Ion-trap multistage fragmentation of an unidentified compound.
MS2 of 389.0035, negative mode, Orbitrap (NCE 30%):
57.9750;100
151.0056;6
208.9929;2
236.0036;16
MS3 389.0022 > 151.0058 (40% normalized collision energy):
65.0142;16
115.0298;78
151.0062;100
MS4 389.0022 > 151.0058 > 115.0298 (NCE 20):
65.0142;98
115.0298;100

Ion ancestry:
C17H11Cl2N4OS- -(C10H7ClN2OS)-> C7H4ClN2- -(ClH)-> C7H3N2-
ADDUCT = [M-H]-
FORMULA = C17H12Cl2N4OS
NAME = 1,7-bis(4-chlorophenyl)-2-thioxo-1,2,3,7-tetrahydro[1,2,4]triazolo[1,5-a]pyrazin-6(5H)-one
SMILES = O=C1CN2NC(=S)N(c3ccc(Cl)cc3)C2=CN1c1ccc(Cl)cc1
